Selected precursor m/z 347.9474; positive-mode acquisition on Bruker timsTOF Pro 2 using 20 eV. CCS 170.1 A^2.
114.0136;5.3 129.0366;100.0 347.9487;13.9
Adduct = [M+H]+
Formula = C10H10BrN3O2S2
Fragments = 114.0136 C3H4N3S+
Groups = sulfonamide; thioether; benzene ring; pyrazole; aryl bromide
Smiles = CSc1c[nH]nc1NS(=O)(=O)c1ccc(Br)cc1
